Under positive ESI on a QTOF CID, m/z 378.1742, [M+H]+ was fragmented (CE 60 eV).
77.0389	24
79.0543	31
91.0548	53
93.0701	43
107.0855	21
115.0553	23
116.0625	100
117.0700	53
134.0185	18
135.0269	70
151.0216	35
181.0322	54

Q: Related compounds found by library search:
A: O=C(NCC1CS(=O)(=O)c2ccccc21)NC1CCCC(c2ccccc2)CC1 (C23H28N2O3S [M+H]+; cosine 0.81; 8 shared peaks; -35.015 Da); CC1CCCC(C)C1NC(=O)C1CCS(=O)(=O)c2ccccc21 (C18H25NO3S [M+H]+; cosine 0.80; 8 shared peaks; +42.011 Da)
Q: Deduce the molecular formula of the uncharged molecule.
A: C20H27NO4S
Q: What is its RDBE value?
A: 8
Q: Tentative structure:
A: O=C(NC1CCOC2(CCCCC2)C1)C1CCS(=O)(=O)c2ccccc21
Q: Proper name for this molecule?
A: N-{1-oxaspiro[5.5]undecan-4-yl}-1,1-dioxo-3,4-dihydro-2H-1lambda6-benzothiopyran-4-carboxamide
